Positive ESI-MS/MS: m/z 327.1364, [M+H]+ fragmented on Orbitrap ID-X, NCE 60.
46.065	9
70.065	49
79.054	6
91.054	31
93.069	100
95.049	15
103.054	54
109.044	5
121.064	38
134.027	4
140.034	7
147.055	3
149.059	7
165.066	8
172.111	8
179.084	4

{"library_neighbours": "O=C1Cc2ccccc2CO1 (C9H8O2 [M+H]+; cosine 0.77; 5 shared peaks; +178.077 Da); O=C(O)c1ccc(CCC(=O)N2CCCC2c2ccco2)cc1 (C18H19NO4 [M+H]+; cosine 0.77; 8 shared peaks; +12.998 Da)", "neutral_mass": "326.1300", "formula": "C15H22N2O4S", "fragments": "172.111 C12H14N+, 149.059 C9H9O2+, 121.064 C8H9O+, 103.054 C8H7+, 93.069 C7H9+, 91.054 C7H7+, 70.065 C4H8N+, 46.065 C2H8N+", "diagnostic_ions": "91.054 = benzyl/tropylium, 70.065 = pyrrolinium (proline/pyrrolidine immonium)", "smiles": "CCNS(=O)(=O)C1CCN(C(C(=O)O)c2ccccc2C)C1"}
